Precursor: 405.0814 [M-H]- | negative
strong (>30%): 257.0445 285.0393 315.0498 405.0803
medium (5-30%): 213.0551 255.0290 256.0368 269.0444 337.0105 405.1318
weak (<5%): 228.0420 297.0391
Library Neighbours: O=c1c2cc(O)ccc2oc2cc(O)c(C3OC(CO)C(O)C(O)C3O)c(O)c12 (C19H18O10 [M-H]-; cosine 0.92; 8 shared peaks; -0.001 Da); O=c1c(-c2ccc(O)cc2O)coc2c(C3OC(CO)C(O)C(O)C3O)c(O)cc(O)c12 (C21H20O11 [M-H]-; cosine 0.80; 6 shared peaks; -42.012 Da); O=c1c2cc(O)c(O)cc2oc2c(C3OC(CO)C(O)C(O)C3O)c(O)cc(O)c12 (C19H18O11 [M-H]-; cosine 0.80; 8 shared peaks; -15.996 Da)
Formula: C19H18O10
Fragments: 315.0498 C16H11O7-; 285.0393 C15H9O6-; 257.0445 C14H9O5-
Class: Benzopyrans / 1-benzopyrans
Smiles: O=c1c2cc(O)ccc2oc2c(C3OC(CO)C(O)C(O)C3O)c(O)cc(O)c12
Name: Lancerin
Instrument: Orbitrap ID-X
Collision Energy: merged NCE 20/30/60
